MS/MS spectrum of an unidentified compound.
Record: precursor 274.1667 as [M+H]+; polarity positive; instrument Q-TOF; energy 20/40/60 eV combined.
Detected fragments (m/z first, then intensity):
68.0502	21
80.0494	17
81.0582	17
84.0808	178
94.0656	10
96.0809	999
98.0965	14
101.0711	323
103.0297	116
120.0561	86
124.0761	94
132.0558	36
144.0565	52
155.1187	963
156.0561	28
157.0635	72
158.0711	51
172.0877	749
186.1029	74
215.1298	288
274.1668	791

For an [M+H]+ ion, the uncharged species has mass 274.1667 - 1.0073 = 273.1594 Da.
Tolerance 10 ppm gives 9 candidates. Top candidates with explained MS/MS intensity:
C14H19N5O +1.7 ppm, 100%
C11H20FN5O2 -2.5 ppm, 92%
C12H24N3O2P -4.4 ppm, 71%
The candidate C14H19N5O wins on explained fragment intensity; error +1.7 ppm, RDBE 8.
Main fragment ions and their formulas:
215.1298 C12H15N4+, loss of C2H5NO
172.0877 C10H10N3+, loss of C4H10N2O
155.1187 C8H15N2O+, loss of C6H5N3
103.0297 C6H3N2+, loss of C8H17N3O
101.0711 C4H9N2O+, loss of C10H11N3
96.0809 C6H10N+, loss of C8H10N4O
84.0808 C5H10N+, loss of C9H10N4O; tetrahydropyridinium (piperidine type)
Likely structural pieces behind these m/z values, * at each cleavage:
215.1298 *CN1CCC(Nc2ccc(C#N)cn2)CC1
155.1187 *C1CCN(CC(=O)NC)CC1
103.0297 *c1ccc(C#N)cn1
96.0809 *CN1CCC(*)CC1
Answer: C14H19N5O, CNC(=O)CN1CCC(Nc2ccc(C#N)cn2)CC1
